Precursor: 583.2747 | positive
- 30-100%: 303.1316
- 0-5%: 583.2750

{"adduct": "[2M+Na]+", "neutral_mass": "280.1423", "formula": "C14H20N2O4", "instrument": "Bruker timsTOF Pro 2", "collision_energy": "20 eV", "ccs": "224.6"}
